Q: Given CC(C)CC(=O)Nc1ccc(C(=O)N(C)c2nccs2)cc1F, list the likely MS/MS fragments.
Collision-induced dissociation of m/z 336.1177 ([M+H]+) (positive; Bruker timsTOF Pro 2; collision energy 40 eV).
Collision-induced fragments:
large (above 30% of base peak):
138.036 [C7H5FNO+]
medium (5-30%):
110.040 [C6H5FN+]
